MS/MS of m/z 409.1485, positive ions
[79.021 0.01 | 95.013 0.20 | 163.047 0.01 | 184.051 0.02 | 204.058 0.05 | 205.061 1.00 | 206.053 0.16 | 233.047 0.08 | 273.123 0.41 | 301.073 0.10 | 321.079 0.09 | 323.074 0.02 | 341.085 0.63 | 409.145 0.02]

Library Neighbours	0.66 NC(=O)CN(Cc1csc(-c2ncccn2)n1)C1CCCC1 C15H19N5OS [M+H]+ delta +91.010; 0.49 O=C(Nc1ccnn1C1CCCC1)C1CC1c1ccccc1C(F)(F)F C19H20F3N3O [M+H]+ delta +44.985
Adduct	[M+H]+
Candidate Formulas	C26H26Cl2 (+0.2 ppm), C18H27Cl2F5 (+0.6 ppm), C19H19F3N4O3 (+0.7 ppm), C14H17FN10O4 (-1.5 ppm), C19H27F3O2S2 (+1.9 ppm); 89 CHNOPSFCl formulas within 5 ppm
Formula	C19H19F3N4O3
Groups	amide; furan; pyrazole; trifluoromethyl
Smiles	n1c(C(F)(F)F)ccn1CCN(C(=O)c1cc(-c2ccco2)on1)C1CCCC1
Instrument	Orbitrap ID-X
Collision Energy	NCE 20
